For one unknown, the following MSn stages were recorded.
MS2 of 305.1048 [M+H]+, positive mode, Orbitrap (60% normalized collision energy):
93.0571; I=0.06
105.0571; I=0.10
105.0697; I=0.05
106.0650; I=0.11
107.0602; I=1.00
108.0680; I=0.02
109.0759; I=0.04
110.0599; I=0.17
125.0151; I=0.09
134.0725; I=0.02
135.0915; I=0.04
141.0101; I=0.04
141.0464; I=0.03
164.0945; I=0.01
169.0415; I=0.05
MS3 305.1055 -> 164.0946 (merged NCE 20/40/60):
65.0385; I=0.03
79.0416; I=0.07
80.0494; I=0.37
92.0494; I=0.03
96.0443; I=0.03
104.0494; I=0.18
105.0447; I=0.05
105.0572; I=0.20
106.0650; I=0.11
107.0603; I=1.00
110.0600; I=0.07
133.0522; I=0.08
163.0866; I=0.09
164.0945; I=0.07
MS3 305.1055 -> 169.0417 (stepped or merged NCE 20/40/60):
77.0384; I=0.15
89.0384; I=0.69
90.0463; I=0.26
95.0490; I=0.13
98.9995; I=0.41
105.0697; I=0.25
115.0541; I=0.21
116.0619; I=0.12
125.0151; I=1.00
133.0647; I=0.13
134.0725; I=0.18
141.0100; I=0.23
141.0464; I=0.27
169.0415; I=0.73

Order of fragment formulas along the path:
C16H18ClN2O2+ -(C7H6ClO)-> C9H12N2O+
C16H18ClN2O2+ -(C7H8N2O)-> C9H10ClO+
{"formula": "C16H17ClN2O2", "name": "2-(4-chloro-2-methylphenoxy)-N-(pyridin-2-ylmethyl)propanamide", "smiles": "Cc1cc(Cl)ccc1OC(C)C(=O)NCc1ccccn1"}
